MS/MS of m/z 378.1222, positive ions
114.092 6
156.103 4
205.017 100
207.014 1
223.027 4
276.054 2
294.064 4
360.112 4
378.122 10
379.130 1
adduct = [M+H]+
neutral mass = 377.1142
candidate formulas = C18H20ClN3O4 (+1.8 ppm), C11H17ClFN9O3 (+5.9 ppm), C11H14F3N9O3 (-6.0 ppm); 117 CHNOPSFCl formulas within 10 ppm
formula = C18H20ClN3O4
precursor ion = C18H21ClN3O4+
fragments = 360.112 C18H19ClN3O3+; 294.064 C13H13ClN3O3+; 205.017 C10H6ClN2O+; 156.103 C8H14NO2+; 114.092 C6H12NO+
smiles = O=C(O)CCN(C(=O)c1cnn(-c2ccc(Cl)cc2)c1)C1CCOCC1
instrument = Bruker timsTOF Pro 2
collision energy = 20 eV
ccs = 190.9
